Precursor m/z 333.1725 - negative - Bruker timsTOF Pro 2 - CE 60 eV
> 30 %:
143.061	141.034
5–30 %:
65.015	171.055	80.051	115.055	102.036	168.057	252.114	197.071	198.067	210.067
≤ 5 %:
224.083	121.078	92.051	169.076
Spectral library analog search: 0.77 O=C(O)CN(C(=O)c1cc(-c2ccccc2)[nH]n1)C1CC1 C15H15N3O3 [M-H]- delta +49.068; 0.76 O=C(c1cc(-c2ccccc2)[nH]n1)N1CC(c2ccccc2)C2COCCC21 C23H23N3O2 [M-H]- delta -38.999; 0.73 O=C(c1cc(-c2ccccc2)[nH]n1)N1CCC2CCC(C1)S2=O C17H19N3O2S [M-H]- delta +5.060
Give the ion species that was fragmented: [M-H]-
Based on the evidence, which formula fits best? C20H22N4O
Annotated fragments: 252.114 C15H14N3O-, 171.055 C10H7N2O-, 168.057 C10H6N3-, 143.061 C9H7N2-, 115.055 C9H7-, 102.036 C7H4N-, 80.051 C5H6N-, 65.015 C3HN2-
Functional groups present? amide, benzene ring, piperidine, pyrazole
What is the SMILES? Cn1cccc1C1CCCCN1C(=O)c1cc(-c2ccccc2)[nH]n1
